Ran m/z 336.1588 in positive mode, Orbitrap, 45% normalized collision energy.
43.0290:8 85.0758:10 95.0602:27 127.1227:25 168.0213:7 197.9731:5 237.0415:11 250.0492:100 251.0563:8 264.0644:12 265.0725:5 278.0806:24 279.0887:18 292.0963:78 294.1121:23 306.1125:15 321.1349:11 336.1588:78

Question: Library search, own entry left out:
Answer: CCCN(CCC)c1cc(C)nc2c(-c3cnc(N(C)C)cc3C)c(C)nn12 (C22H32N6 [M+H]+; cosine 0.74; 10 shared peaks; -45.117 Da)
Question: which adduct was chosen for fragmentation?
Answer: [M+NH4]+
Question: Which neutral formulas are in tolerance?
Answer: C8H21Cl2FN8 (-0.2 ppm), C21H18O3 (-1.9 ppm), C14H18N6OS (-4.1 ppm), C11H19ClF4N4 (+4.8 ppm); 27 CHNOPSFCl formulas within 5 ppm
Question: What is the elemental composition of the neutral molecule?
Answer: C21H18O3
Question: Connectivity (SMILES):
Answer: c1ccccc1COC(=O)c1cccc(OCc2ccccc2)c1
Question: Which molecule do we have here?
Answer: benzyl 3-(benzyloxy)benzoate
